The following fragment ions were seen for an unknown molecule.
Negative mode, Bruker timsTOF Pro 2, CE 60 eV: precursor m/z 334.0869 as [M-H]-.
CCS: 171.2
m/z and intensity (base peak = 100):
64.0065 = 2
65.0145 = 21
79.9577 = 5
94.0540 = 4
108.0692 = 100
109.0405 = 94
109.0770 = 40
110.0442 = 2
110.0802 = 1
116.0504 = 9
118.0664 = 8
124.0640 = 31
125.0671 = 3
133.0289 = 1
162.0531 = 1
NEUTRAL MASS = 335.0940
PRECURSOR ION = C15H16N3O4S-
FRAGMENTS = 109.0770 C6H9N2-; 108.0692 C6H8N2-; 65.0145 C3HN2-
FORMULA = C15H17N3O4S
RDBE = 9
GROUPS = carboxylic acid; aniline nitrogen; sulfonamide; benzene ring; imidazole
SMILES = c1[nH]c(C(C)C)nc1S(=O)(=O)N1CCc2cccc(C(=O)O)c21
